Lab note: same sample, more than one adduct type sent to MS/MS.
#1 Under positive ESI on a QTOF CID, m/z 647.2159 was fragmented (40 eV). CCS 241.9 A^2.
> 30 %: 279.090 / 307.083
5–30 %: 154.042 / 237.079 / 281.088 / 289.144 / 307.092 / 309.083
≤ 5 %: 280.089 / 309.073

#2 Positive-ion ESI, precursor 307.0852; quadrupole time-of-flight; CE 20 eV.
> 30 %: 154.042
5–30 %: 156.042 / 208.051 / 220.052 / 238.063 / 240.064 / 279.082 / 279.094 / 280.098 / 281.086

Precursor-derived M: 323.1043 from 647.2159 as [2M+H]+, 323.1045 from 307.0852 as [M+H-NH3]+.
- Formula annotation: C15H18ClN3O3
- Main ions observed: from the [2M+H]+ precursor, 279.090 C14H16ClN2O2+, 237.079 C12H14ClN2O+, 154.042 C8H9ClN+
- Compound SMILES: CC(=O)N1CC(C(=O)NC(C)(C(N)=O)c2cccc(Cl)c2)C1
